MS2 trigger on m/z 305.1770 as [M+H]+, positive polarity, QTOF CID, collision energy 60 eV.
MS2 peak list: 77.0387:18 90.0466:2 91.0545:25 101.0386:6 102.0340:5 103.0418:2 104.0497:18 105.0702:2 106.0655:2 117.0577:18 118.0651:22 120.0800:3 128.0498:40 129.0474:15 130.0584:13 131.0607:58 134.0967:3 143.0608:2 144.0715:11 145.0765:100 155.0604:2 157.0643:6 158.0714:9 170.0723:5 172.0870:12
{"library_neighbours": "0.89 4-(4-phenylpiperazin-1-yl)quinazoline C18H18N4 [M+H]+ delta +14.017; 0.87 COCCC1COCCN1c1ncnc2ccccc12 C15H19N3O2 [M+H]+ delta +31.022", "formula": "C19H20N4", "diagnostic_ions": "77.0387 = phenyl", "smiles": "Cc1ccccc1N1CCN(c2ncnc3ccccc23)CC1"}
